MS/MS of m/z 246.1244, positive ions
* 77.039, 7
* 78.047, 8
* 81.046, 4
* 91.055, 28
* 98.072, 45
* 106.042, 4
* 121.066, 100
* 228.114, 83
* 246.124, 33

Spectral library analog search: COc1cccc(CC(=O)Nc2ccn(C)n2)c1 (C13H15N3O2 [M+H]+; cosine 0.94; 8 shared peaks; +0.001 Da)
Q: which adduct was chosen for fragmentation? [M+H]+
Neutral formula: C13H15N3O2
Signature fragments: 91.055 = benzyl/tropylium; 77.039 = phenyl
Identify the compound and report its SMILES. COc1cccc(CC(=O)Nc2cc(C)n[nH]2)c1
MS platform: Bruker timsTOF Pro 2
CE: 20/40/60 eV combined
CCS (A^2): 159.9
